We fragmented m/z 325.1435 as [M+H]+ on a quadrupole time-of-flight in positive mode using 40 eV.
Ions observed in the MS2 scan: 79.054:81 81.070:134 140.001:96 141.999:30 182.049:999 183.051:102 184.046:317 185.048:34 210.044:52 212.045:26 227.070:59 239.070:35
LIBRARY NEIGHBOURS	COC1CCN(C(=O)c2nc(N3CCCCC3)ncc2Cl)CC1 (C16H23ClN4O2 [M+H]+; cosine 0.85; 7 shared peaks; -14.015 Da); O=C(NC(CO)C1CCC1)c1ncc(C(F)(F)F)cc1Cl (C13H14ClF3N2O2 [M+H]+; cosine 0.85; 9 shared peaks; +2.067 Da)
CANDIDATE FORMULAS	C15H21ClN4O2 (+2.8 ppm), C15H20F4O3 (+4.2 ppm), C13H22F6S (+4.9 ppm), C18H19F3O2 (+7.7 ppm), C15H26F2OS2 (-9.5 ppm); 50 CHNOPSFCl formulas within 10 ppm
FORMULA	C15H21ClN4O2
PRECURSOR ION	C15H22ClN4O2+
FRAGMENTS	227.070 C9H12ClN4O+; 182.049 C8H9ClN3+; 140.001 C5H3ClN3+; 81.070 C6H9+; 79.054 C6H7+
GROUPS	amide, pyrrolidine, pyrimidine, aryl chloride
SMILES	O=C(NCCC1CCCO1)c1nc(N2CCCC2)ncc1Cl
